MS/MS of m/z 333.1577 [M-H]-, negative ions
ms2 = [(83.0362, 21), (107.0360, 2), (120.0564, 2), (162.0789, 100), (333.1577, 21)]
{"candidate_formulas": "C17H18N8 (-1.4 ppm), C13H26ClF3N2O2 (+4.4 ppm), C11H23ClN8O2 (+5.2 ppm); 34 CHNOPSFCl formulas within 10 ppm", "formula": "C17H18N8", "rdbe": "13", "smiles": "C(c1ccccc1CNc1c(C)c(C)nc2ncnn12)n1cncn1", "instrument": "Bruker timsTOF Pro 2", "collision_energy": "stepped 20/40/60 eV", "ccs": "181.9"}
